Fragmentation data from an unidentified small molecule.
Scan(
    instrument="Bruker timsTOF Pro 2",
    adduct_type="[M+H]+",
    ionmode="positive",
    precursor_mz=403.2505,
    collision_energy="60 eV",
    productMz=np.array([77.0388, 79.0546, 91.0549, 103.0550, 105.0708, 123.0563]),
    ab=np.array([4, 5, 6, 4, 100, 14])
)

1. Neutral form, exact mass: 402.2420
2. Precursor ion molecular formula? C25H31N4O+
3. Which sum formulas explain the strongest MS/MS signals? 123.0563 C6H7N2O+; 105.0708 C8H9+; 103.0550 C8H7+; 91.0549 C7H7+; 79.0546 C6H7+
4. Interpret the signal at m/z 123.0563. C6H7N2O+
5. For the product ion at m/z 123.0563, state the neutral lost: C19H24N2
6. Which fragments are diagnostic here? 91.0549 = benzyl/tropylium, 77.0388 = phenyl
7. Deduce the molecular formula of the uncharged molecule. C25H30N4O
8. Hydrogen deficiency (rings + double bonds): 13
9. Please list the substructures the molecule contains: amide; tertiary amine; benzene ring; pyrrolidine; pyrazole
10. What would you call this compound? N-(1-benzylpyrrolidin-3-yl)-3,5-dimethyl-1-[(4-methylphenyl)methyl]-1H-pyrazole-4-carboxamide
11. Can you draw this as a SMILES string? C(c1ccc(C)cc1)n1nc(C)c(C(=O)NC2CCN(Cc3ccccc3)C2)c1C
